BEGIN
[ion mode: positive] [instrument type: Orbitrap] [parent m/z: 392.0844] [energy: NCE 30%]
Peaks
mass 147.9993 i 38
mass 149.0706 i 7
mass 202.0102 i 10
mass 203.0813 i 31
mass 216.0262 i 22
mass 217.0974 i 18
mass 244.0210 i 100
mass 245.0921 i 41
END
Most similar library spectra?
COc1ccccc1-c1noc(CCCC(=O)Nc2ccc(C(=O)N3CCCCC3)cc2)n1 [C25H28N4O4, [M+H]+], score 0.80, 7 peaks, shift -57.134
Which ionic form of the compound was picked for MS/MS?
[M+H]+
Mass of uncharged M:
391.0773
Which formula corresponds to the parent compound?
C16H17N5O3S2
Which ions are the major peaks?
245.0921 C13H13N2O3+, 217.0974 C12H13N2O2+, 216.0262 C7H10N3OS2+, 203.0813 C11H11N2O2+, 147.9993 C3H6N3S2+
How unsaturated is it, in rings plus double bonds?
11
Which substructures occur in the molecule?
amide; methoxy; thioether; benzene ring
Resolved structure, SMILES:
c1ccc(OC)c(-c2noc(CCCC(=O)Nc3nnc(SC)s3)n2)c1
